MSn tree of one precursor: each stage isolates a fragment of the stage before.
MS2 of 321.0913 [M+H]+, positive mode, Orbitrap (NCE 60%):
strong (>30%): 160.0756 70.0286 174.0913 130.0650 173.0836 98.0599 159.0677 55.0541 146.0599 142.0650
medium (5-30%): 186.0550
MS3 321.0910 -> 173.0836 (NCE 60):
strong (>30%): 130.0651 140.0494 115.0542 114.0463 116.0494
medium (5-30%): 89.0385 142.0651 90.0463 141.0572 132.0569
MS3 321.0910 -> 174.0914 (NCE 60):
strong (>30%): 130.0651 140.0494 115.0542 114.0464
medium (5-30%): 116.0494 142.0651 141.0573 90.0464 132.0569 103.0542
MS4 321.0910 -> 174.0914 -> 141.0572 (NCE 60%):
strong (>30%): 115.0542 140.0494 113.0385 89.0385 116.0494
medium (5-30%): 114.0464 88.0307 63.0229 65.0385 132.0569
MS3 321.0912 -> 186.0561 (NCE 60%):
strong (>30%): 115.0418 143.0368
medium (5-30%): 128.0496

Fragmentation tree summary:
C15H17N2O4S+ -(C4H9NO2S)-> C11H8NO2+
{"formula": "C15H16N2O4S", "smiles": "COc1cc(C(=O)N2CCS(=O)(=O)CC2)c2ccccc2n1"}
